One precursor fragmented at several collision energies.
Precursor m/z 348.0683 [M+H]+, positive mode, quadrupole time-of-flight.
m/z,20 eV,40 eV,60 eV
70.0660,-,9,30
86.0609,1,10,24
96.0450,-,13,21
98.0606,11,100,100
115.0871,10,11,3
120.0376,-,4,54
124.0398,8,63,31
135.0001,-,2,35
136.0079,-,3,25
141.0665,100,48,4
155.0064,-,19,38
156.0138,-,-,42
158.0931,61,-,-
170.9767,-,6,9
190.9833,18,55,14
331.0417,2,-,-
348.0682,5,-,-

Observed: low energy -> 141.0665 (C6H9N2O2+) base peak; high energy -> 98.0606 (C5H8NO+) base peak.
{"fragments": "190.9833 C8H6Cl2F+; 158.0931 C6H12N3O2+; 156.0138 C8H6ClF+; 155.0064 C8H5ClF+; 141.0665 C6H9N2O2+; 135.0001 C8H4Cl+; 124.0398 C6H6NO2+; 120.0376 C8H5F+", "formula": "C14H16Cl2FN3O2", "smiles": "CC(NC(=O)N1CCC(C(N)=O)C1)c1cc(F)c(Cl)cc1Cl"}
